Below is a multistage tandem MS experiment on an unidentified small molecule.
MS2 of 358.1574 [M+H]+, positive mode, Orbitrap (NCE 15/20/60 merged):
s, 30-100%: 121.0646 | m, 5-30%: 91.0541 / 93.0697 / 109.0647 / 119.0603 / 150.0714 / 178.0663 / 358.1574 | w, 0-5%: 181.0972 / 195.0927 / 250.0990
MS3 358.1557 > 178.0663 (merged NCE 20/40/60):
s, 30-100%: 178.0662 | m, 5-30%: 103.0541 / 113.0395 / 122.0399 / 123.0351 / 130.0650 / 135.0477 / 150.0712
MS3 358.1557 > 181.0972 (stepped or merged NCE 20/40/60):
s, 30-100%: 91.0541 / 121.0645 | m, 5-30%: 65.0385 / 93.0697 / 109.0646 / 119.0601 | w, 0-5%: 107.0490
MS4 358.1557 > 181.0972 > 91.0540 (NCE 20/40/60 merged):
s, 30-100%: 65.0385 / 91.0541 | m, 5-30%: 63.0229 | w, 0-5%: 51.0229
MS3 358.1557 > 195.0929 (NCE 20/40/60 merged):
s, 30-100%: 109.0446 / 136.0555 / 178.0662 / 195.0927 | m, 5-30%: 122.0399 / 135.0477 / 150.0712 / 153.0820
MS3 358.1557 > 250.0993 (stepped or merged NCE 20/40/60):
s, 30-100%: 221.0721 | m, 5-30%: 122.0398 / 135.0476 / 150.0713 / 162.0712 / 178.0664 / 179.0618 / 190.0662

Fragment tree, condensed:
C19H21FN3O3+ -(C9H12N2O2)-> C10H9FNO+
C19H21FN3O3+ -(C10H8FNO)-> C9H13N2O2+ -(C2H6N2O2)-> C7H7+
C19H21FN3O3+ -(C9H9NO2)-> C10H12FN2O+
C19H21FN3O3+ -(C7H8O)-> C12H13FN3O2+
1. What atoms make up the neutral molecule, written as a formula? C19H20FN3O3
2. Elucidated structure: COc1ccccc1CNC(=O)NC1CC(=O)N(c2cccc(F)c2)C1
